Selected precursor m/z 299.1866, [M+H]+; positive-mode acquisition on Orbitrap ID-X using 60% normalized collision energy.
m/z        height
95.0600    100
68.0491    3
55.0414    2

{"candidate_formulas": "C17H22N4O (-0.1 ppm), C9H24ClFN8 (-1.1 ppm), C14H23FN4O2 (-4.0 ppm); 8 CHNOPSFCl formulas within 5 ppm", "formula": "C17H22N4O", "precursor_ion": "C17H23N4O+", "smiles": "Cn1nccc1CN1CCN(C(=O)Cc2ccccc2)CC1"}
